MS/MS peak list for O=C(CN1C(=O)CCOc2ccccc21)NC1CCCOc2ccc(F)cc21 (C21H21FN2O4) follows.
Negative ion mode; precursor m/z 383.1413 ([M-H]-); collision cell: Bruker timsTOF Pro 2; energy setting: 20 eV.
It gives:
100.0399=3% 125.0375=2% 147.0324=6%
158.0609=5% 176.0708=31% 263.1201=20%
300.1046=100% 383.1408=56%
Collision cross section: 202.3
